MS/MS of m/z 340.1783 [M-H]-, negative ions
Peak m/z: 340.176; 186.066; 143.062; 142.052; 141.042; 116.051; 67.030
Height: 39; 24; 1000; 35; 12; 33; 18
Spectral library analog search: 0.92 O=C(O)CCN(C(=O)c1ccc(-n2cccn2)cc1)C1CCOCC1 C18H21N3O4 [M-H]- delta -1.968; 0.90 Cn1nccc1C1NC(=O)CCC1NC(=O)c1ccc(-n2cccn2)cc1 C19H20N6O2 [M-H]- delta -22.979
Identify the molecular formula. C18H23N5O2
Deduce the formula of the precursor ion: C18H22N5O2-
Peak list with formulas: 143.062 C9H7N2-; 142.052 C9H6N2-; 116.051 C8H6N-
Structure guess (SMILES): CNC(=O)CN1CCC(NC(=O)c2ccc(-n3cccn3)cc2)CC1
Instrument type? Bruker timsTOF Pro 2
Energy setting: 40 eV
CCS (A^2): 196.1
